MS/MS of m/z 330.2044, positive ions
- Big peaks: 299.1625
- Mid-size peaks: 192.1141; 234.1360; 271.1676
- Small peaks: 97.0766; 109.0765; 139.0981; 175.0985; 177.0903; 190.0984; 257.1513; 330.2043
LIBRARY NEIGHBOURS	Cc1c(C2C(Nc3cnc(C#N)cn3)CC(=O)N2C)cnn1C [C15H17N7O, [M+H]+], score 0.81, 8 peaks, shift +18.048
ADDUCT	[M+H]+
FORMULA	C16H23N7O
PRECURSOR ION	C16H24N7O+
FRAGMENTS	299.1625 C15H19N6O+; 271.1676 C14H19N6+; 234.1360 C11H16N5O+; 192.1141 C10H14N3O+
SMILES	Cc1c(C2C(NCc3nc(C4CC4)n[nH]3)CC(=O)N2C)cnn1C
INSTRUMENT	Bruker timsTOF Pro 2
COLLISION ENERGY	20 eV
CCS	181.2
